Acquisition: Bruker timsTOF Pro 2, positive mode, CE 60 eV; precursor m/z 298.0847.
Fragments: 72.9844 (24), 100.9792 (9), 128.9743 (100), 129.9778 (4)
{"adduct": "[M+H]+", "neutral_mass": "297.0768", "precursor_ion": "C14H17ClNO4+", "fragments": "128.9743 C5H2ClO2+; 100.9792 C4H2ClO+; 72.9844 C3H2Cl+", "formula": "C14H16ClNO4", "rdbe": "7", "groups": "ester, amide, methoxy, furan, aryl chloride", "smiles": "C(=O)(c1ccc(Cl)o1)N(C1CC1)C1(C(=O)OC)CCC1", "name": "methyl 1-(N-cyclopropyl-5-chlorofuran-2-amido)cyclobutane-1-carboxylate"}
